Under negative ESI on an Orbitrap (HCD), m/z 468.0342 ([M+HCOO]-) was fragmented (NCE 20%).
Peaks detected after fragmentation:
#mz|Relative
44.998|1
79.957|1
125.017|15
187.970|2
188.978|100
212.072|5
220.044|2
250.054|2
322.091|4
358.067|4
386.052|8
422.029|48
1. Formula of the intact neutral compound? C19H18ClNO4S2
2. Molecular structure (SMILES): O=C(NCCc1cccs1)c1ccc(CS(=O)(=O)Cc2ccccc2Cl)o1
